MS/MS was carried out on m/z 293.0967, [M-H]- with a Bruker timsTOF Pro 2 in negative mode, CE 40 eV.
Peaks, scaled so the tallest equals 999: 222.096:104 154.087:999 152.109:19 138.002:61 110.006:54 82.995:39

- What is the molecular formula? C14H18N2O3S
- Which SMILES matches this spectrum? C1C2CCCC2C(C(=O)O)N1C(=O)CCc1cscn1
